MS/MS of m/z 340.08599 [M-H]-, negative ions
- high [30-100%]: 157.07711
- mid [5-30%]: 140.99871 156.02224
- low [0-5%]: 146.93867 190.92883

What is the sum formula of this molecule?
C18H16ClN3O2
What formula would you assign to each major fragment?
157.07711 C10H9N2-, 156.02224 C7H7ClNO-
Precursor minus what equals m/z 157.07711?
C8H6ClNO2
SMILES:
COc1ccc(Cl)cc1NC(=O)Nc1cc(C)nc2ccccc12
Instrument:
Orbitrap ID-X
Which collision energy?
NCE 20
